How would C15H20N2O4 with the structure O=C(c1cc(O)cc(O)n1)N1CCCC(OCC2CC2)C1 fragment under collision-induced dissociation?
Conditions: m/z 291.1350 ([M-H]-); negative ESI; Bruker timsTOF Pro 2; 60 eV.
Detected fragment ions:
strong (>30%): 110.026 [C5H4NO2-] 65.999 177.067 [C9H9N2O2-] 175.087 [C10H11N2O-]
medium (5-30%): 109.041 [C5H5N2O-] 109.016 [C5H3NO2-] 121.040 [C6H5N2O-] 132.032 179.047 [C8H7N2O3-] 133.041 [C7H5N2O-] 94.031 [C5H4NO-] 145.041 [C8H5N2O-] 81.025 123.057 [C6H7N2O-] 173.073 [C10H9N2O-]
